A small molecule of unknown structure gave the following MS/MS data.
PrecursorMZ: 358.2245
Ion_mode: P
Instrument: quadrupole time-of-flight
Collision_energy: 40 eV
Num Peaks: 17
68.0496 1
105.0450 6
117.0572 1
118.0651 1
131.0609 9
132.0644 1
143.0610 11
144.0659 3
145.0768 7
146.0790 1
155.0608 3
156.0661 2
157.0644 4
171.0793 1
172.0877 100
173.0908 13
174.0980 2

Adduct [M+H]+ -> M = 358.2245 - 1.0073 = 357.2172 Da
My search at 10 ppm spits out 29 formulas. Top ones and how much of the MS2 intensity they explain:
C10H29FN9O2P +1.8 ppm, 83%
C19H27N5O2 +2.1 ppm, 94%
C24H27N3 -9.2 ppm, 86%
Best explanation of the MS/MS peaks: C19H27N5O2 (+2.1 ppm, RDBE 9).
Fragment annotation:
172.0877 C10H10N3+, loss of C9H18N2O2
145.0768 C9H9N2+, loss of C10H19N3O2
143.0610 C9H7N2+, loss of C10H21N3O2
131.0609 C8H7N2+, loss of C11H21N3O2
105.0450 C6H5N2+, loss of C13H23N3O2
Bond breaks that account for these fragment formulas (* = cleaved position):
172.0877 *Cc1cn(C)nc1-c1cccnc1
Verdict: CN(C)C(=O)CC1(O)CCCN(Cc2cn(C)nc2-c2cccnc2)C1 (formula C19H27N5O2).
